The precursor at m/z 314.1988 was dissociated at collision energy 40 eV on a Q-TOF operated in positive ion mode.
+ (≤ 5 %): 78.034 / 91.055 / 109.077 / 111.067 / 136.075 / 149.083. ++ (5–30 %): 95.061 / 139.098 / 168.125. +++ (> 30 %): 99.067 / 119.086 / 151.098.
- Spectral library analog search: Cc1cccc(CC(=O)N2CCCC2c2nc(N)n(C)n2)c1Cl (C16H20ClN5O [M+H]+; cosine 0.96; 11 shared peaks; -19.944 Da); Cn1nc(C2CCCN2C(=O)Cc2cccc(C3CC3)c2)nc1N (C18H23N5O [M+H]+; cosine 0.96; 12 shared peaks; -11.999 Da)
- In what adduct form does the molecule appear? [M+H]+
- Neutral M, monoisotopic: 313.1903
- Deduce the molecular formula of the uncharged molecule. C17H23N5O
- Which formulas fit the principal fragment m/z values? 151.098 C7H11N4+; 119.086 C9H11+; 99.067 C3H7N4+
- Degree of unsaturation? 9
- Annotated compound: 1-[2-(5-amino-1-methyl-1H-1,2,4-triazol-3-yl)pyrrolidin-1-yl]-2-(3,4-dimethylphenyl)ethan-1-one
- Translate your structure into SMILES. Cc1ccc(CC(=O)N2CCCC2c2nc(N)n(C)n2)cc1C
